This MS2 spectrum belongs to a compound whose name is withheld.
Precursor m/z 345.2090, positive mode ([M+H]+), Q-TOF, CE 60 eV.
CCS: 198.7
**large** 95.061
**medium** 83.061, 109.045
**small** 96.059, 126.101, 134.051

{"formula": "C19H25FN4O", "smiles": "CN(Cc1cnn(C)c1)C(=O)NC1CCC(c2ccc(F)cc2)CC1"}
